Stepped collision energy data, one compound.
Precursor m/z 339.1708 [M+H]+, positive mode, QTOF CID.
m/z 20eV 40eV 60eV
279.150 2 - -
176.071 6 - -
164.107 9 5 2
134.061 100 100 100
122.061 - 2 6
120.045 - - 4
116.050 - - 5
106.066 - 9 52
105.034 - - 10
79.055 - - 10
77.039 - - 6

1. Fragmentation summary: 134.061 C8H8NO+; 106.066 C7H8N+; 105.034 C7H5O+; 79.055 C6H7+
2. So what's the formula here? C20H22N2O3
3. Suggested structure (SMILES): CCC1CN(C(=O)Cc2ccccc2NC(C)=O)c2ccccc2O1
